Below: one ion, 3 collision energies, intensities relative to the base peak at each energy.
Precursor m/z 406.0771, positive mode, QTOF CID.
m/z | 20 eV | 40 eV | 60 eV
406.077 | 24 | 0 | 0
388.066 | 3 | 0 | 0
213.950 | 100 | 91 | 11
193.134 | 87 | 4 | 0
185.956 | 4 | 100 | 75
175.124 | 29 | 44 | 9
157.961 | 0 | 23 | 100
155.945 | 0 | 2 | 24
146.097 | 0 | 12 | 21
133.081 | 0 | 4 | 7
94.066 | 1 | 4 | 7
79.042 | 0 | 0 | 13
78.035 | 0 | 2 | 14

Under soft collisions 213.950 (C7H5BrNO2+) leads; under hard collisions 157.961 (C5H5BrN+) leads.
Q: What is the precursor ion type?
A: [M+H]+
Q: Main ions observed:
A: 213.950 C7H5BrNO2+, 193.134 C11H17N2O+, 185.956 C6H5BrNO+, 175.124 C11H15N2+, 157.961 C5H5BrN+, 155.945 C5H3BrN+, 146.097 C10H12N+, 79.042 C5H5N+
Q: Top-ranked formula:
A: C18H20BrN3O3
Q: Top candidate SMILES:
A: O=C(Cn1cc(Br)ccc1=O)N1CCC(O)(Cc2ccncc2)CC1
Q: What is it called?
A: 5-bromo-1-(2-{4-hydroxy-4-[(pyridin-4-yl)methyl]piperidin-1-yl}-2-oxoethyl)-1,2-dihydropyridin-2-one
